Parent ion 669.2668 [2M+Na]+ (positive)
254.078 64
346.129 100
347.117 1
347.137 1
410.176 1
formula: C17H17N5O2
instrument: Bruker timsTOF Pro 2
collision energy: 60 eV
ccs: 248.1
